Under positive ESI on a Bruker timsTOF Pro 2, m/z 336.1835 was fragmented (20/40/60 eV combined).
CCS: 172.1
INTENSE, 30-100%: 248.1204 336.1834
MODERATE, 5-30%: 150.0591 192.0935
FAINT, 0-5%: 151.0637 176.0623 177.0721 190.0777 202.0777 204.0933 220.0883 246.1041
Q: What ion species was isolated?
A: [M+H]+
Q: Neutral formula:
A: C16H22FN5O2
Q: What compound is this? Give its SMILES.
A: CN(CC(N)=O)CC1CN(c2nc3c(F)cccc3n2C)CCO1
Q: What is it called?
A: 2-({[4-(4-fluoro-1-methyl-1H-1,3-benzodiazol-2-yl)morpholin-2-yl]methyl}(methyl)amino)acetamide
